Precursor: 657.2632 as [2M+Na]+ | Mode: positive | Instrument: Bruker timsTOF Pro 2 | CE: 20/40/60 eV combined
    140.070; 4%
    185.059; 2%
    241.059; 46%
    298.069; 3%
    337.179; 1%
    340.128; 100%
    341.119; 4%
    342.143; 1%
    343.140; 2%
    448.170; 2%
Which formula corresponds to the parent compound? C16H19N3O4
Main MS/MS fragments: 340.128 C16H19N3NaO4+, 140.070 C7H10NO2+
Connectivity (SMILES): CC(C)N(CC(=O)O)C(=O)CNC(=O)c1cc2ccccc2[nH]1
